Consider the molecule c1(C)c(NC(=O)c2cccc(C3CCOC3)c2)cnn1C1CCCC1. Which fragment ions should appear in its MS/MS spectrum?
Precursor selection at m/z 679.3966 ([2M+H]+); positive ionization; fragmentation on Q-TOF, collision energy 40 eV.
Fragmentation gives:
m/e | 242.1188 | 272.1377 | 272.1442 | 340.2037
rel_int | 3 | 10 | 7 | 100
annotation | - | C15H18N3O2+ | - | C20H26N3O2+
